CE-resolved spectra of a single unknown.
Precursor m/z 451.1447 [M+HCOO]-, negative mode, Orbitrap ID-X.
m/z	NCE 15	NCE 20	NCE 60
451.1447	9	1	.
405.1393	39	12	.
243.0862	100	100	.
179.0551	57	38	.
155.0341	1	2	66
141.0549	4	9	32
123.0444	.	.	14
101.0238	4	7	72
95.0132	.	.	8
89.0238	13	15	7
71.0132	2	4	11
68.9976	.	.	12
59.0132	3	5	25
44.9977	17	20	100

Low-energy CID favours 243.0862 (C11H15O6-), whereas high-energy CID favours 44.9977 (CHO2-).
Formula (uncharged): C17H26O11
Give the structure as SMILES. COC(=O)C1=COC(OC2OC(CO)C(O)C(O)C2O)C2C(C)OC(O)CC12
Substance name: Morroniside
Which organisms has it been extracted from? Lonicera tatarica, Lonicera japonica, Cornus officinalis, among others
